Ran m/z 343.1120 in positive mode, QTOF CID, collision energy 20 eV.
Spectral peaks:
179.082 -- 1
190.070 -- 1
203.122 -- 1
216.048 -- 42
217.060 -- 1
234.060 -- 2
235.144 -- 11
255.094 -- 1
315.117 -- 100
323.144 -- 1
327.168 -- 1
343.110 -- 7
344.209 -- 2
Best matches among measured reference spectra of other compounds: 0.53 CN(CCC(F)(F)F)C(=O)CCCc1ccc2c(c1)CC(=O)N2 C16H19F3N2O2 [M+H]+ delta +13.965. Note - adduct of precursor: [M+H-NH3]+. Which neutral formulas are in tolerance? C16H26NO4PS (-2.1 ppm), C18H21N3O3S (+2.5 ppm), C14H20F2N5O2P (-2.8 ppm), C15H19F2N3O5 (+5.6 ppm), C10H20ClF2N7O3 (+7.9 ppm); 78 CHNOPSFCl formulas within 10 ppm. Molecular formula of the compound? C18H21N3O3S. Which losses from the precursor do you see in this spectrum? CO (carbon monoxide) to 315.117. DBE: 10. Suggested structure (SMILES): Cc1ccc(Cc2nc(C(=O)N3CCOC(C)C3C(N)=O)cs2)cc1.
